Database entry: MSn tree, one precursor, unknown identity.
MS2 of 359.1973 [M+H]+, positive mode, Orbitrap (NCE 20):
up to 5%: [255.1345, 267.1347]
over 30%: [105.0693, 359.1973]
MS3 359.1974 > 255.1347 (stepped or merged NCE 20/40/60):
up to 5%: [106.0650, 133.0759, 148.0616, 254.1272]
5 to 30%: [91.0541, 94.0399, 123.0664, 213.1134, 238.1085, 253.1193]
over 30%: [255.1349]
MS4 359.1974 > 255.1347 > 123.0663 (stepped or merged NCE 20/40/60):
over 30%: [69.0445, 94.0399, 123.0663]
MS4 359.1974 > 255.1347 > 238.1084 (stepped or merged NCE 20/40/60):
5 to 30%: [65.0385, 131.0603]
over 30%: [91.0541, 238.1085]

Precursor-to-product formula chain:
C21H23N6+ -(C8H8)-> C13H15N6+ -(H3N)-> C13H12N5+
FORMULA: C21H22N6
SMILES: Cc1ccc(CNc2nc(Nc3ccc(C)cc3)c3cnn(C)c3n2)cc1
NAME: 1-methyl-N~6~-(4-methylbenzyl)-N~4~-(4-methylphenyl)-1H-pyrazolo(3,4-d)pyrimidine-4,6-diamine
